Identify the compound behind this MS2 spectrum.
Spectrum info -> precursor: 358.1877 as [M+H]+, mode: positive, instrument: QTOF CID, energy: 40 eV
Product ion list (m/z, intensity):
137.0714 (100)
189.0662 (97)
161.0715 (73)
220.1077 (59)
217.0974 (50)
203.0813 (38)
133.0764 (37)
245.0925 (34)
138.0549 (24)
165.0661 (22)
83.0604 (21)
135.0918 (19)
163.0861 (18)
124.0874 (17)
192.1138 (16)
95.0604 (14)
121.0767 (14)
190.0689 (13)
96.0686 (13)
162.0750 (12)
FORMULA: C18H23N5O3
GROUPS: amide; lactam; methoxy; pyridine; imidazole
SMILES: COc1ccc(N(C)C(=O)C2CCC(=O)N(C)C2c2nccn2C)cn1
